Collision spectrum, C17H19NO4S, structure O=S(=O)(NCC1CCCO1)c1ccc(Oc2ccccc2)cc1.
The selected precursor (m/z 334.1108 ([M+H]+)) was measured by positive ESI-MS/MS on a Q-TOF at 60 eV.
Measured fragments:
ms2:
  77.0389: 9
  84.0812: 3
  91.0543: 3
  115.0546: 100
  128.0618: 3
  129.0697: 5
  139.0543: 3
  141.0703: 50
  168.0573: 5
Ion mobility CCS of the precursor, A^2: 180.6
